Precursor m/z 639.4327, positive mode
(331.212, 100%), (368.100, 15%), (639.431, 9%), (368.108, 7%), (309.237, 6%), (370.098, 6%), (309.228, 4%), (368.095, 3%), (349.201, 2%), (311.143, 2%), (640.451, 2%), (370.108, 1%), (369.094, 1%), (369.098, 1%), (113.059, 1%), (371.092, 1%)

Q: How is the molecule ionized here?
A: [2M+Na]+
Q: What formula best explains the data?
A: C16H28N4O2
Q: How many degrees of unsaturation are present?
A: 5
Q: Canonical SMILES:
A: COC1(C)CCCN(C(=O)Nc2cnn(C(C)(C)C)c2)CC1
Q: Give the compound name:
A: N-(1-tert-butyl-1H-pyrazol-4-yl)-4-methoxy-4-methylazepane-1-carboxamide
Q: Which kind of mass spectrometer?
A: Bruker timsTOF Pro 2
Q: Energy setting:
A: 20 eV
Q: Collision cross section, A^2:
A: 259.4
